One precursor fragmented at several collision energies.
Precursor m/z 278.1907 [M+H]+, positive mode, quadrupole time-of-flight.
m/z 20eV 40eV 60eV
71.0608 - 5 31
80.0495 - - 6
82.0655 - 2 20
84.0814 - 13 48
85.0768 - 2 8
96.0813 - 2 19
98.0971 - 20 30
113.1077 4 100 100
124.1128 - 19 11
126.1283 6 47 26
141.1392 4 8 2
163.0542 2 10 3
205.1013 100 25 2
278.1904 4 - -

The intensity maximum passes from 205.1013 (C8H17N2O2S+) at low energy to 113.1077 (C6H13N2+) at high energy.
- What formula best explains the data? C12H27N3O2S
- Annotated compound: diethyl[(1-propylpiperidin-4-yl)sulfamoyl]amine
- Give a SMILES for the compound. C1CC(NS(=O)(=O)N(CC)CC)CCN1CCC
